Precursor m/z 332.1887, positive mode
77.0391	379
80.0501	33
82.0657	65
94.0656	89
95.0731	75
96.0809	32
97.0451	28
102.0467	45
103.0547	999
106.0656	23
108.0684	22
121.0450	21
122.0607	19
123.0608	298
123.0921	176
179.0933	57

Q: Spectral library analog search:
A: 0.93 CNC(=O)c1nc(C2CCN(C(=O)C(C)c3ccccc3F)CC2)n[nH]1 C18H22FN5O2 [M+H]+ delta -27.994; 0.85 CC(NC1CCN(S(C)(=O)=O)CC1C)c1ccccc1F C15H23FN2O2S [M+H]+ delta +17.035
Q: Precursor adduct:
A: [M+H]+
Q: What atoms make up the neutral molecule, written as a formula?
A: C17H22FN5O
Q: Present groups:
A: amide; tertiary amine; benzene ring; piperidine; aryl fluoride
Q: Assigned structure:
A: CNC(=O)c1nc(C2CCN(C(C)c3ccccc3F)CC2)n[nH]1
Q: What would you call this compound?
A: 3-{1-[1-(2-fluorophenyl)ethyl]piperidin-4-yl}-N-methyl-1H-1,2,4-triazole-5-carboxamide
Q: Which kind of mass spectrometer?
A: Bruker timsTOF Pro 2
Q: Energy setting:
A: 60 eV
Q: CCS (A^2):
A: 177.5
